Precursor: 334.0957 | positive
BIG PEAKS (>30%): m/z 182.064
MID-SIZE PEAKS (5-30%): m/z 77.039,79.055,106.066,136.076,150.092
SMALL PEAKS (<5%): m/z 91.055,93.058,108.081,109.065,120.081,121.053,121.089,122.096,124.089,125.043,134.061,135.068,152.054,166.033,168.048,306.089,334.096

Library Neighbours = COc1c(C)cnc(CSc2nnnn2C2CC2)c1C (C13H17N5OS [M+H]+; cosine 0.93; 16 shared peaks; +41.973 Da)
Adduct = [M+H]+
Candidate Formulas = C12H14F3N5OS (+3.9 ppm), C9H18F2N3O6P (-5.1 ppm), C16H19Cl2F2N (+6.5 ppm), C11H22ClFNO5P (-7.2 ppm); 74 CHNOPSFCl formulas within 10 ppm
Formula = C12H14F3N5OS
Precursor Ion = C12H15F3N5OS+
Smiles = n1nnc(SCc2ncc(C)c(OC)c2C)n1CC(F)(F)F
Instrument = Bruker timsTOF Pro 2
Collision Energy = 20/40/60 eV combined
Ccs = 170.4
